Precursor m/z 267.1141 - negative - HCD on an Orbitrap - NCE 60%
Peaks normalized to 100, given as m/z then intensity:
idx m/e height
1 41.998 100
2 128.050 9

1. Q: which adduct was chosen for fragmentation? [M-H]-
2. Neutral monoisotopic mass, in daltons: 268.1212
3. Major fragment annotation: 128.050 C9H6N-, 41.998 CNO-
4. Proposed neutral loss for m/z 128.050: C7H9NO2
5. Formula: C16H16N2O2
6. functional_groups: amide; alcohol; benzene ring; pyridine
7. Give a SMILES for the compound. O=C(NC1C=CC(CO)C1)c1cccc2cnccc12
